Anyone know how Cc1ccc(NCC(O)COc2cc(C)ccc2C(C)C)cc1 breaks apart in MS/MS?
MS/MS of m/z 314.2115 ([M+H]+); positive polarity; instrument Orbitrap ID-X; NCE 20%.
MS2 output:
120.0806 = 180 "C8H10N+"
146.0963 = 99 "C10H12N+"
147.0803 = 60 "C10H11O+"
164.1069 = 59 "C10H14NO+"
179.1291 = 69
189.1273 = 188 "C13H17O+"
204.1496 = 46
314.2101 = 1000 "C20H28NO2+"
